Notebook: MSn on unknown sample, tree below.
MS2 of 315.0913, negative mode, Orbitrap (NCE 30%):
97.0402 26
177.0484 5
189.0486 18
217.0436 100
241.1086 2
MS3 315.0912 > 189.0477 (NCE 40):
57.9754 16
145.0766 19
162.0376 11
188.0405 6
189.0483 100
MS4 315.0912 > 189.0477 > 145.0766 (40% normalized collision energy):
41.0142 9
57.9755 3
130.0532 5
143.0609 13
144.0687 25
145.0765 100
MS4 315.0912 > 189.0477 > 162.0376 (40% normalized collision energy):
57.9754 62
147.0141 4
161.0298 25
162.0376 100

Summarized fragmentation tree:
C15H15N4O2S- -(C5H6N2O2)-> C10H9N2S- -(CS)-> C9H9N2-
C15H15N4O2S- -(C5H6N2O2)-> C10H9N2S- -(CHN)-> C9H8NS-
ADDUCT	[M-H]-
FORMULA	C15H16N4O2S
NAME	2-[(5,6-dimethyl-1H-benzimidazol-2-yl)sulfanyl]-N-(5-methyl-1,2-oxazol-3-yl)acetamide
SMILES	Cc1cc(NC(=O)CSc2nc3cc(C)c(C)cc3[nH]2)no1
